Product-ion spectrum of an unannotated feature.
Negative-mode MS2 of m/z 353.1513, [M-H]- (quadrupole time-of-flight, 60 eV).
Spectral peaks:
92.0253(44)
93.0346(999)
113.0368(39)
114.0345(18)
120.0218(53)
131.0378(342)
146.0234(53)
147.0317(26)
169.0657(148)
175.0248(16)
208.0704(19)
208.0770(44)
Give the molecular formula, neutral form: C20H22N2O4. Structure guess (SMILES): O=C(NCC(=O)N1CCCC(O)C1)c1ccc(Oc2ccccc2)cc1. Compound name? N-[2-(3-hydroxypiperidin-1-yl)-2-oxoethyl]-4-phenoxybenzamide.
